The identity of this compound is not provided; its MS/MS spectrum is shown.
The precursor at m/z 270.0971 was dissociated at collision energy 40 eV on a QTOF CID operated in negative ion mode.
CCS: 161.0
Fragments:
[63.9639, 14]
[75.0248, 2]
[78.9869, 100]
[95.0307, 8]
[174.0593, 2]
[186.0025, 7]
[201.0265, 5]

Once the [M-H]- adduct is accounted for, M = 270.0971 + 1.0073 = 271.1044 Da.
Mass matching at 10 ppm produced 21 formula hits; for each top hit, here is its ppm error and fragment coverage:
C13H18FNO2S +0.5 ppm, 100%
C10H19F2NO3S -3.7 ppm, 85%
C8H21N3O3S2 +7.2 ppm, 93%
C13H15F2NO3 +8.8 ppm, 17%
m/z 95.0307 cannot arise from C8H21N3O3S2, but from C13H18FNO2S it is readily C6H4F-.
Given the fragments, C13H18FNO2S is the most plausible formula (+0.5 ppm; RDBE 5).
Taking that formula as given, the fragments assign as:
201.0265 C8H8FNO2S-, loss of C5H9
186.0025 C7H5FNO2S-, loss of C6H12
95.0307 C6H4F-, loss of C7H13NO2S
78.9869 CH3O2S-, loss of C12H14FN
63.9639 O2S-, loss of C13H17FN
Product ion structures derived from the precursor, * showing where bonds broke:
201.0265 *C(NS(C)(=O)=O)c1cccc(F)c1
186.0025 *C(NS(*)(=O)=O)c1cccc(F)c1
95.0307 *c1cccc(F)c1
78.9869 *S(C)(=O)=O
Hit: N-[cyclopentyl(3-fluorophenyl)methyl]methanesulfonamide, C13H18FNO2S, CS(=O)(=O)NC(c1cccc(F)c1)C1CCCC1
